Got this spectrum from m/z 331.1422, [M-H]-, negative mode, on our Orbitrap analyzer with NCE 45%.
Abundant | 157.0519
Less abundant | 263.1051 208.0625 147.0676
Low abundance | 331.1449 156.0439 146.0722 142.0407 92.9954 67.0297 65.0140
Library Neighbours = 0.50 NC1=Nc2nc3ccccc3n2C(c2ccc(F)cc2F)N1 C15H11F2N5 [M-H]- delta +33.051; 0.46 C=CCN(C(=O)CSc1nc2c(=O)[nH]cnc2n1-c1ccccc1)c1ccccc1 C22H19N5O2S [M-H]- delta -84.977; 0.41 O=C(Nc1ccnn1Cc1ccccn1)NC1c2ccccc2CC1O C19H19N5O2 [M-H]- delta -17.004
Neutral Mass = 332.1498
Formula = C17H16N8
Fragments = 208.0625 C11H6N5-, 157.0519 C8H5N4-, 156.0439 C8H4N4-, 67.0297 C3H3N2-, 65.0140 C3HN2-
Class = Benzimidazoles
Smiles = c1cc(Nc2cc(C3CC3)[nH]n2)nc(Nc2ccc3nc[nH]c3c2)n1
